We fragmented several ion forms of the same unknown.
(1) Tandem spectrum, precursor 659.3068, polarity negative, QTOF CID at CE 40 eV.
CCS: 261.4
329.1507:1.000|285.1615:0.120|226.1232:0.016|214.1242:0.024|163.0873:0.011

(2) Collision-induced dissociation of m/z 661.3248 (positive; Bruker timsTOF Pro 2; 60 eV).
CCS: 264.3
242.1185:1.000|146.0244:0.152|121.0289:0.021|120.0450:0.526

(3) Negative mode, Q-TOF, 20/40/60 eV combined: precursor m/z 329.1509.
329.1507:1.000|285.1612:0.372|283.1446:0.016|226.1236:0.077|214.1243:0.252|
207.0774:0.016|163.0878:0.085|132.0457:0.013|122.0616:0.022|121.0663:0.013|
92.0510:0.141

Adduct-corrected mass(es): 330.1570 from 659.3068 as [2M-H]-, 330.1588 from 661.3248 as [2M+H]+, 330.1582 from 329.1509 as [M-H]-.
Composition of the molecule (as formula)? C18H22N2O4. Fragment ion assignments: from the [M-H]- precursor, 285.1612 C17H21N2O2-; 226.1236 C15H16NO-; 214.1243 C14H16NO-; 163.0878 C9H11N2O-; 92.0510 C6H6N-. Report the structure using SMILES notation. CC(NC(=O)c1ccc(NC(=O)CC2=CCCCC2)cc1)C(=O)O.
